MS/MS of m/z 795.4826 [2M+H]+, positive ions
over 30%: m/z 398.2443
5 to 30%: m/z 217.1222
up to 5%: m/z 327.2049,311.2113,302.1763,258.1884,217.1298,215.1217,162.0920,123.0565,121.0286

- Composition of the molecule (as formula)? C23H31N3O3
- Looking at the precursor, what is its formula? C46H63N6O6+
- Identify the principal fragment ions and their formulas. 398.2443 C23H32N3O3+; 302.1763 C18H24NO3+; 217.1222 C14H17O2+
- 2D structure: CCn1cc(C2CN(C(=O)c3ccc(OCC4CCCCC4)cc3)CCO2)cn1
- What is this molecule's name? 4-[4-(cyclohexylmethoxy)benzoyl]-2-(1-ethyl-1H-pyrazol-4-yl)morpholine
- Instrument: Bruker timsTOF Pro 2
- CE: stepped 20/40/60 eV
- CCS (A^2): 289.2
